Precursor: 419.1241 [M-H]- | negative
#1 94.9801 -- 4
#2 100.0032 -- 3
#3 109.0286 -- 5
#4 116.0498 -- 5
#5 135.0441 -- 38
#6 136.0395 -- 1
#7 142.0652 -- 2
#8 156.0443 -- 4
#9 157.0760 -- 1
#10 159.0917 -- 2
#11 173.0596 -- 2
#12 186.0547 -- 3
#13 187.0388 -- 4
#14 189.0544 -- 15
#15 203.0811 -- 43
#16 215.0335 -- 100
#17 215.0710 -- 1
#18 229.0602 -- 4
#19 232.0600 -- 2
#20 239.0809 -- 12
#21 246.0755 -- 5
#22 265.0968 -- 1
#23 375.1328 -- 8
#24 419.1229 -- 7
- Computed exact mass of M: 420.1321
- Possible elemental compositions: C14H26ClFN2O9 (+0.7 ppm), C23H20N2O6 (-1.8 ppm), C16H31ClFO5PS (+2.7 ppm), C19H17ClN10 (-3.0 ppm); 104 CHNOPSFCl formulas within 5 ppm
- What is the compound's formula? C23H20N2O6
- So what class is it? Carboxylic acids and derivatives
- Functional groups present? carboxylic acid, amide, phenol, benzene ring, indole
- Compound: EiM07-20340
- Assigned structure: Cc1c(CC(=O)NC(Cc2c[nH]c3ccccc23)C(=O)O)c(=O)oc2cc(O)ccc12
- Which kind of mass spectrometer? Orbitrap ID-X
- Energy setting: NCE 30%
